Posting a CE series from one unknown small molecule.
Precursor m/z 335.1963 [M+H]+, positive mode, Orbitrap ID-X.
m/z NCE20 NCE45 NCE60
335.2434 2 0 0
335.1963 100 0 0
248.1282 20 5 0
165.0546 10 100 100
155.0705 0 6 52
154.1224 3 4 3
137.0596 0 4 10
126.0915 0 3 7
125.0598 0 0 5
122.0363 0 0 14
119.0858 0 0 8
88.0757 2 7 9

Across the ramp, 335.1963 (C18H27N2O4+) is the base peak at the low end and 165.0546 (C9H9O3+) at the high end.
- What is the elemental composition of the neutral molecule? C18H26N2O4
- SMILES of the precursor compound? COc1cc(OC)cc(C(=O)NCC2(N3CCOCC3)CCC2)c1
